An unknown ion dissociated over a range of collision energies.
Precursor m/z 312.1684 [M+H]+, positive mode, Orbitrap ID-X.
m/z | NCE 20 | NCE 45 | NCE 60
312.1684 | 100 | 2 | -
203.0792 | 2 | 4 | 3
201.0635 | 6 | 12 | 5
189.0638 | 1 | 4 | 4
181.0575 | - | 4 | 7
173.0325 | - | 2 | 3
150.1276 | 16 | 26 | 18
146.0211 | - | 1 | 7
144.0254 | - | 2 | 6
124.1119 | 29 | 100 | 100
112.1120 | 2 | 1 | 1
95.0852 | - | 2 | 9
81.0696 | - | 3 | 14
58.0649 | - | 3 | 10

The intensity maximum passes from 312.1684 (C16H21F3N3+) at low energy to 124.1119 (C8H14N+) at high energy.
Q: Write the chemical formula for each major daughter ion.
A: 201.0635 C9H8F3N2+; 150.1276 C10H16N+; 124.1119 C8H14N+; 81.0696 C6H9+
Q: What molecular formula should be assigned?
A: C16H20F3N3
Q: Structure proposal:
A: FC(F)(F)c1cccnc1N1CC(N2CC3CCCC3C2)C1
Q: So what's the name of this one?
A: 2-(3-{octahydrocyclopenta[c]pyrrol-2-yl}azetidin-1-yl)-3-(trifluoromethyl)pyridine
